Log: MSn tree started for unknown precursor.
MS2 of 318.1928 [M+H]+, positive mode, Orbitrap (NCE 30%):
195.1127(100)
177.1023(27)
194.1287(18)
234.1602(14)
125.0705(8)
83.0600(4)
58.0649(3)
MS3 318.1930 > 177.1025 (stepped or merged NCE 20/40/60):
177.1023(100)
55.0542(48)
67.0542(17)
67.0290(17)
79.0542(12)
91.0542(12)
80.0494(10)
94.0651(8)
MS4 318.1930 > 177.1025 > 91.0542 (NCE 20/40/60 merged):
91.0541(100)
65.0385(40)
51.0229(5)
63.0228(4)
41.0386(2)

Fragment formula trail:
C16H24N5O2+ -(C6H11N3O)-> C10H13N2O+
FORMULA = C16H23N5O2
SMILES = Cc1nc(C(C)(C)NC(=O)c2cc(C3CCCCC3)[nH]n2)no1
